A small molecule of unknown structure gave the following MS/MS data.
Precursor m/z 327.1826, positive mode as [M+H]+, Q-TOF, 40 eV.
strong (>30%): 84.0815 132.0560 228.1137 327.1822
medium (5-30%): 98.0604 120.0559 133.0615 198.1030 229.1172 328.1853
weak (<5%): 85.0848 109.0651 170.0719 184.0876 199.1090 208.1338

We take [M+H]+, so the intact neutral weighs 327.1826 - 1.0073 = 326.1753 Da.
Entry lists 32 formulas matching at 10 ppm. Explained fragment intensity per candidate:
C16H27N2O3P -1.9 ppm, 90%
C18H22N4O2 +3.2 ppm, 90%
C11H19FN10O +7.9 ppm, 90%
Fragment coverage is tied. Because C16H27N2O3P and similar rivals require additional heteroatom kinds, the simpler C18H22N4O2 is chosen (+3.2 ppm; RDBE 10).
Fragments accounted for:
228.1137 C13H14N3O+, loss of C5H9NO
198.1030 C12H12N3+, loss of C6H11NO2
170.0719 C10H8N3+, loss of C8H15NO2
132.0560 C7H6N3+, loss of C11H17NO2
120.0559 C6H6N3+, loss of C12H17NO2
98.0604 C5H8NO+, loss of C13H15N3O
84.0815 C5H10N+, loss of C13H13N3O2
For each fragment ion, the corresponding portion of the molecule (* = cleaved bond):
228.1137 *C12CCOCC1CN(c1ccncc1C#N)C2
120.0559 *N(*)c1ccncc1C#N
98.0604 *C(=O)N1CCCC1
Taken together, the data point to c1(C#N)cnccc1N1CC2COCCC2(C(=O)N2CCCC2)C1 (C18H22N4O2).
